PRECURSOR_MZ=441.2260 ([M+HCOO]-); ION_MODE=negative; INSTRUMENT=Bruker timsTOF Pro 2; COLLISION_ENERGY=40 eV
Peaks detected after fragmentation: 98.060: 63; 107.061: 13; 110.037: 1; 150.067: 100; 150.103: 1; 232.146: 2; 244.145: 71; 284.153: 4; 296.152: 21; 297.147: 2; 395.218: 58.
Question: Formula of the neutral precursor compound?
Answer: C21H28N6O2
Question: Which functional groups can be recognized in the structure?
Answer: amide, pyrrolidine, imidazole, pyrazole
Question: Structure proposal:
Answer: Cn1cncc1C1CN(C(=O)c2cnn(C3CC3)c2)CC1CNC(=O)C1(C)CC1
